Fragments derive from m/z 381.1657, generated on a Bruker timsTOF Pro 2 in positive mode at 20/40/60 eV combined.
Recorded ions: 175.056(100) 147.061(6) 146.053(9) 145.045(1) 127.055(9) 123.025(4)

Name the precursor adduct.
[M+H]+
Which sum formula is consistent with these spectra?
C19H25FN2O3S
Molecular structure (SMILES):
CN(CC1CCCN(Cc2ccc(-c3ccc(F)cc3)o2)C1)S(C)(=O)=O
Which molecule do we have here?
N-[(1-{[5-(4-fluorophenyl)furan-2-yl]methyl}piperidin-3-yl)methyl]-N-methylmethanesulfonamide
